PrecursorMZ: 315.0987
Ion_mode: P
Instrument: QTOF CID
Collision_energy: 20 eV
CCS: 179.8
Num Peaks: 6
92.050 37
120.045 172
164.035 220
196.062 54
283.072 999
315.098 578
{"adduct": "[M+H]+", "formula": "C16H14N2O5", "groups": "ester, amide, methoxy, benzene ring, pyridine", "name": "methyl 6-[2-(pyridin-3-yl)acetamido]-1,3-dioxaindane-5-carboxylate", "smiles": "COC(=O)c1cc2c(cc1NC(=O)Cc1cccnc1)OCO2"}
